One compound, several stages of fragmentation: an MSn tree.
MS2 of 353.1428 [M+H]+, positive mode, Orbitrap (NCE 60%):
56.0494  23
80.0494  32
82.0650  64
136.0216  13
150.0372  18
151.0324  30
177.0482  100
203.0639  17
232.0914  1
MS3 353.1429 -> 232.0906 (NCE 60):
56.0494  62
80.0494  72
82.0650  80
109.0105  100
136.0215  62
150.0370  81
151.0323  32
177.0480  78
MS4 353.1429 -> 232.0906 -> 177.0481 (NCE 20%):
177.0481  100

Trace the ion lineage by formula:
C19H21N4OS+ -(C7H7NO)-> C12H14N3S+ -(C3H5N)-> C9H9N2S+
1. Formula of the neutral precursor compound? C19H20N4OS
2. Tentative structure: C1CN(c2nc3ccccc3s2)CCN1CC(=O)Nc1ccccc1
